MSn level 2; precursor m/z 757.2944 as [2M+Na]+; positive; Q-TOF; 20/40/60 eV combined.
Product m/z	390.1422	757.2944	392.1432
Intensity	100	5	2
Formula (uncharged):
C20H21N3O4
What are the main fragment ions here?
390.1422 C20H21N3NaO4+
